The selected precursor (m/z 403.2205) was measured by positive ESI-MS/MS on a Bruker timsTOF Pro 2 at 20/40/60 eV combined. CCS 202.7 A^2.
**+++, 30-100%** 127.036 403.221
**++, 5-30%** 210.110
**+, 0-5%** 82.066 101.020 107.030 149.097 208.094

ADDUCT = [M+H]+
FORMULA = C23H28F2N2O2
SMILES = CC(C)c1ccc(OCC(=O)NC2CCN(Cc3ccc(F)c(F)c3)CC2)cc1
